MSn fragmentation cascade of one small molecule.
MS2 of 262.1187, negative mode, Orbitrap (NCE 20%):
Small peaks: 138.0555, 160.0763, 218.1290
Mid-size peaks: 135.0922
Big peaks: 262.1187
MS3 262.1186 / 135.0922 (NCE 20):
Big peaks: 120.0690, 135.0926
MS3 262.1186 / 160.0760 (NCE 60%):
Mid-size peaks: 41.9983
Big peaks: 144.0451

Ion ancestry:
C13H16N3O3-, minus C5H5NO3 gives C8H11N2-
Q: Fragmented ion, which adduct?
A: [M-H]-
Q: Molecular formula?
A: C13H17N3O3
Q: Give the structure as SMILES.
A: Cc1c(C2C(C(=O)O)CC(=O)N2C2CC2)cnn1C
